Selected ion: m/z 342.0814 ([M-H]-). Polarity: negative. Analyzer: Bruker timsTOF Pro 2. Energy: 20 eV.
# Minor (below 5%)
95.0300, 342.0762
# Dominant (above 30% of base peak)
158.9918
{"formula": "C15H18FNO5S", "fragments": "158.9918 C6H4FO2S-", "groups": "carboxylic acid; amide; sulfone; benzene ring; pyrrolidine; aryl fluoride", "smiles": "CC(CC(=O)N1CCC(C(=O)O)C1)S(=O)(=O)c1ccc(F)cc1", "name": "1-[3-(4-fluorobenzenesulfonyl)butanoyl]pyrrolidine-3-carboxylic acid"}
